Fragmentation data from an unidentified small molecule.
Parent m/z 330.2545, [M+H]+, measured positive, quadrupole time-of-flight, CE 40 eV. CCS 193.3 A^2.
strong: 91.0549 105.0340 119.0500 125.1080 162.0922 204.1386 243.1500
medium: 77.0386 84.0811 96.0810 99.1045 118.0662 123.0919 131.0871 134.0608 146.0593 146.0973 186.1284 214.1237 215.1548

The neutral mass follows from [M+H]+ as 330.2545 - 1.0073 = 329.2472 Da.
Against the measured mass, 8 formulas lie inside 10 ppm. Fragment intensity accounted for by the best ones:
C20H31N3O +1.6 ppm, 100%
C17H32FN3O2 -1.9 ppm, 14%
C10H29F2N9O +2.8 ppm, 16%
C13H28FN9 +6.2 ppm, 66%
Only C20H31N3O explains m/z 119.0500, assigning it to C8H7O+; C13H28FN9 does not.
Going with C20H31N3O here - most fragments fit it, +1.6 ppm off, RDBE 7.
Which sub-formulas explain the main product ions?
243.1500 C15H19N2O+, loss of C5H13N
204.1386 C13H18NO+, loss of C7H14N2
162.0922 C10H12NO+, loss of C10H20N2
125.1080 C7H13N2+, loss of C13H19NO
119.0500 C8H7O+, loss of C12H25N3
105.0340 C7H5O+, loss of C13H27N3; benzoyl
91.0549 C7H7+, loss of C13H25N3O; benzyl/tropylium
Candidate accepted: CCCN(CC)Cc1ccc(C(=O)N2CCCC3CNCC32)cc1, C20H31N3O.
Because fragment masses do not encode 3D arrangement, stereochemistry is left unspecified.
